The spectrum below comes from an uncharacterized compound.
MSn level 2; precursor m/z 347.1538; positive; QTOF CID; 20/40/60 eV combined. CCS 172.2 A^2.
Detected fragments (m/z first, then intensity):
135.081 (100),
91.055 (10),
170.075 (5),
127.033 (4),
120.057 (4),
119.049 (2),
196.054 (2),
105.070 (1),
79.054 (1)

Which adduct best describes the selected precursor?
[M+H]+
What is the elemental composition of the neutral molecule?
C17H22N4O2S
Structure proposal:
COc1ccc(CNC(=O)N2CCN(c3nccs3)CC2)cc1C
